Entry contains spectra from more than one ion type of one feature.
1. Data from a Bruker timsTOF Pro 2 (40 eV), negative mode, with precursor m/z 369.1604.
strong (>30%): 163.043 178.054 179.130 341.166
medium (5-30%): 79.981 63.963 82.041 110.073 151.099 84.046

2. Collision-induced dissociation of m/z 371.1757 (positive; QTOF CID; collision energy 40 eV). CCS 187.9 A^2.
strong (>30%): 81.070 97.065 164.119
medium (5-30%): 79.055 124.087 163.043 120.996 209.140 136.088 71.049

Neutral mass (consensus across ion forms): 370.1677 from 369.1604 as [M-H]-, 370.1684 from 371.1757 as [M+H]+
formula	C16H26N4O4S
fragments	from the [M-H]- precursor, 341.166 C15H25N4O3S-, 179.130 C9H15N4-, 178.054 C6H12NO3S-, 163.043 C6H11O3S-, 79.981 H2NO2S-
smiles	C1CCN(c2ccnn2CC)C(=O)C1NS(=O)(=O)CCC1CCCO1
